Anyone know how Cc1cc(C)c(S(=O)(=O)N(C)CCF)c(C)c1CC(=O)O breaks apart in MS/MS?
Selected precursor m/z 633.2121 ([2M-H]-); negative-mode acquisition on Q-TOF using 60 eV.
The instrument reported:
[82.9599 3]
[120.0120 10] <C3H6NO2S->
[140.0186 100] <C3H7FNO2S->
[196.0564 12]
[252.1074 2]
Ion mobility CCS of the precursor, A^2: 246.8
